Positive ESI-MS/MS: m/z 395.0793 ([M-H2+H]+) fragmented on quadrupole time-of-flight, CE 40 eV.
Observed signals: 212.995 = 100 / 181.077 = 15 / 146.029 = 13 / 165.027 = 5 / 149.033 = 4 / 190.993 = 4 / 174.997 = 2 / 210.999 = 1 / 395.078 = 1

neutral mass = 396.0868
candidate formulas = C13H18ClF5N2O4 (+0.4 ppm), C17H15F3N4O2S (+2.3 ppm), C13H18ClFN4O7 (+7.2 ppm); 212 CHNOPSFCl formulas within 10 ppm
formula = C17H15F3N4O2S
fragments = 212.995 C5H4F3N2O2S+, 181.077 C12H9N2+, 149.033 C5H4F3N2+
smiles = Cn1cc(S(=O)(=O)N2CC=C(c3ccc(C#N)cc3)CC2)c(C(F)(F)F)n1
